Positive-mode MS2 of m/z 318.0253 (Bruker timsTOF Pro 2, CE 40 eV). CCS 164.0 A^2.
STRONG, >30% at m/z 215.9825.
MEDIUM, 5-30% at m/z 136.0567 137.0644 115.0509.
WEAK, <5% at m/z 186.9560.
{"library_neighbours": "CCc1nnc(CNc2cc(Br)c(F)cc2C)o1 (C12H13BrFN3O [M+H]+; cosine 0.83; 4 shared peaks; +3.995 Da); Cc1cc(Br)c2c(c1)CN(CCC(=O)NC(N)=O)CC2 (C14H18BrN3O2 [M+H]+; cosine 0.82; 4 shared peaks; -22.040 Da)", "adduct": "[M+H]+", "formula": "C11H13BrFN3O2", "precursor_ion": "C11H14BrFN3O2+", "groups": "amide; imide; aniline nitrogen; urea; benzene ring; aryl fluoride; aryl bromide", "smiles": "Brc1cc(NCC(=O)NC(=O)NC)c(C)cc1F", "name": "1-{2-[(5-bromo-4-fluoro-2-methylphenyl)amino]acetyl}-3-methylurea"}
